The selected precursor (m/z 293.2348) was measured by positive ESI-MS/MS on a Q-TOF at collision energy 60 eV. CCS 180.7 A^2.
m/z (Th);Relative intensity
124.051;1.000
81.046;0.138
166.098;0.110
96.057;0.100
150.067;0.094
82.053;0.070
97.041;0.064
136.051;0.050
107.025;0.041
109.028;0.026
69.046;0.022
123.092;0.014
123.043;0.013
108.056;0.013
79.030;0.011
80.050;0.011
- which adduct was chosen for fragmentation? [M+H]+
- What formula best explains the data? C16H28N4O
- Name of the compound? 1-(cyclohexylmethyl)-1-methyl-3-[1-methyl-3-(propan-2-yl)-1H-pyrazol-4-yl]urea
- 2D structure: O=C(Nc1cn(C)nc1C(C)C)N(C)CC1CCCCC1
